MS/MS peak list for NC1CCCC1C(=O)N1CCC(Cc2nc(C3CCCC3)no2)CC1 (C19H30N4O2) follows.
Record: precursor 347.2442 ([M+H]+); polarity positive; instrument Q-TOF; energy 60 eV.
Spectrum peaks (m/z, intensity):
mz,intensity
67.0544,13
69.0701,7
82.0653,100
83.0493,13
84.0809,17
94.0656,6
111.0919,6
126.0914,9
Collision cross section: 184.4
